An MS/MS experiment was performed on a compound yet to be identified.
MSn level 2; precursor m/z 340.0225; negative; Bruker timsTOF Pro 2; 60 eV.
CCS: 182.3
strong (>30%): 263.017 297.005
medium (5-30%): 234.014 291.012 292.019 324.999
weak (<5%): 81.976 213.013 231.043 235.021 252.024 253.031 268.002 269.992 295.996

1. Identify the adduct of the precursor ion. [M-H]-
2. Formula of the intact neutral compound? C16H11N3O2S2
3. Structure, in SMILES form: COc1ccc(-c2cc3nc(-c4cncs4)[nH]c(=O)c3s2)cc1
